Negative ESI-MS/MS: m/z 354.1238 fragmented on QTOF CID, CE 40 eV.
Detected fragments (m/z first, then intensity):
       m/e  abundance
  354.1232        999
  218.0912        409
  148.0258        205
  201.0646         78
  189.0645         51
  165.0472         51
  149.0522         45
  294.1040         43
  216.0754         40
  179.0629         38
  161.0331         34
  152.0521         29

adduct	[M-H]-
neutral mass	355.1308
formula	C17H17F4N3O
groups	amide; benzene ring; piperidine; imidazole; trifluoromethyl; aryl fluoride
smiles	c1c(C(=O)N2CCCC(c3ncc(C(F)(F)F)[nH]3)C2)ccc(C)c1F
name	1-(3-fluoro-4-methylbenzoyl)-3-[5-(trifluoromethyl)-1H-imidazol-2-yl]piperidine
